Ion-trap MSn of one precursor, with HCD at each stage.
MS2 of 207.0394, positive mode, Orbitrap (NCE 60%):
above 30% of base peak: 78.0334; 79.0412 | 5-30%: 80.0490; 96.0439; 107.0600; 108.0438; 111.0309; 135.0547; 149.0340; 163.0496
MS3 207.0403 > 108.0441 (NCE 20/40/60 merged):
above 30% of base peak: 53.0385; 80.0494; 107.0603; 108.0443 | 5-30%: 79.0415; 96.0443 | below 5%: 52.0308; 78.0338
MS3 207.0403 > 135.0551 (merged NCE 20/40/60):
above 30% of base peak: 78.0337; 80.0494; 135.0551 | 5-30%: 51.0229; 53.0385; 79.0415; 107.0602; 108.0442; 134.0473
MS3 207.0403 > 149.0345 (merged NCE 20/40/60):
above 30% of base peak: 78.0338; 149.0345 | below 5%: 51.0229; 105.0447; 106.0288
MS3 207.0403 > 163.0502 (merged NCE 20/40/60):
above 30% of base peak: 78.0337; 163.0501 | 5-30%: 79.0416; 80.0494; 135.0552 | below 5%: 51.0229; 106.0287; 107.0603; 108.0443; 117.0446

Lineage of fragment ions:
C9H7N2O4+ -(C3HNO3)-> C6H6NO+
C9H7N2O4+ -(C2O3)-> C7H7N2O+
C9H7N2O4+ -(C2H2O2)-> C7H5N2O2+
C9H7N2O4+ -(CO2)-> C8H7N2O2+
{"adduct": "[M+H]+", "formula": "C9H6N2O4", "smiles": "O=C(O)CN1C(=O)c2ccncc2C1=O"}
